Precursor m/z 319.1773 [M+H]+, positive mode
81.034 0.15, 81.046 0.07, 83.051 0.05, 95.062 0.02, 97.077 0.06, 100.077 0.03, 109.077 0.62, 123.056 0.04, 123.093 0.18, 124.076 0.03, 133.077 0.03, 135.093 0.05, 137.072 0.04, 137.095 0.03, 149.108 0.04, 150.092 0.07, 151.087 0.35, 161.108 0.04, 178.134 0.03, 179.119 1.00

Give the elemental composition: C16H22N4O3. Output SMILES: CCn1cc(C2OCCCC2NC(=O)NCc2ccco2)cn1. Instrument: Bruker timsTOF Pro 2. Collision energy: 40 eV. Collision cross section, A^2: 168.4.
